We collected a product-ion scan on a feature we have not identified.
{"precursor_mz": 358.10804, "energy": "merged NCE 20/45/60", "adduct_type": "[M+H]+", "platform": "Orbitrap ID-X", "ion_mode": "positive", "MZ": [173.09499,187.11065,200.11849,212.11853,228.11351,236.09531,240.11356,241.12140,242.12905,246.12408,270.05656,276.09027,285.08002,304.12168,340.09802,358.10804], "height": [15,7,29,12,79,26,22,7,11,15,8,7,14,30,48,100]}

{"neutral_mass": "357.1011", "precursor_ion": "C16H22Cl2N3O2+", "fragments": "340.09802 C16H20Cl2N3O+, 304.12168 C16H19ClN3O+, 246.12408 C13H16N3O2+, 240.11356 C14H14N3O+, 236.09531 C12H15ClN3+, 228.11351 C13H14N3O+, 212.11853 C13H14N3+, 200.11849 C12H14N3+", "neutral_losses": "H2O (water) to 340.09802", "formula": "C16H21Cl2N3O2", "rdbe": "7", "class": "Benzimidazoles", "groups": "carboxylic acid; aniline nitrogen; benzene ring; imidazole", "smiles": "C(=O)(O)CCCc1nc2cc(N(CCCl)CCCl)ccc2n1C", "name": "Bendamustine"}
